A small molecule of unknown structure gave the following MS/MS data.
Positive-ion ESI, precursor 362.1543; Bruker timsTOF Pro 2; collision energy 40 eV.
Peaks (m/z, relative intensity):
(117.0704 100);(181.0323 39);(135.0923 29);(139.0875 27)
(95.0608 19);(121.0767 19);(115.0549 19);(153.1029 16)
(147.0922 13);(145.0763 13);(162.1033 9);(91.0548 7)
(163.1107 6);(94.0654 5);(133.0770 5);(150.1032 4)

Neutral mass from [M+H]+: 362.1543 - 1.0073 = 361.1470 Da.
Of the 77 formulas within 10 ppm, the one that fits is C18H23N3O3S (+2.8 ppm, RDBE 9).
Explained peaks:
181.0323 C9H9O2S+, loss of C9H15N3O
139.0875 C7H11N2O+, loss of C11H13NO2S
135.0923 C8H11N2+, loss of C10H13NO3S
117.0704 C9H9+, loss of C9H15N3O3S
95.0608 C5H7N2+, loss of C13H17NO3S
Formula C18H23N3O3S - structure Cn1cc(C2CN(S(=O)(=O)c3ccc4c(c3)CCC4)CC2CO)cn1.
